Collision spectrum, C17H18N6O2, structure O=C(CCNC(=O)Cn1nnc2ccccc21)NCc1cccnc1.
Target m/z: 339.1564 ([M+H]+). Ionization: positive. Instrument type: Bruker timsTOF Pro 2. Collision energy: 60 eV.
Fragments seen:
strong (>30%): 92.050 [C6H6N+]
medium (5-30%): 65.040 77.039 [C6H5+] 80.050 [C5H6N+] 93.057 [C6H7N+] 94.065 [C6H8N+] 95.050 104.050 106.066 107.062 [C6H7N2+] 109.076 [C6H9N2+] 121.077 [C7H9N2+] 122.061 132.045 [C8H6NO+] 133.053 149.072 [C8H9N2O+] 195.092
weak (<5%): 93.034 131.061 [C8H7N2+] 135.056 [C7H7N2O+]
CCS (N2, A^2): 175.4
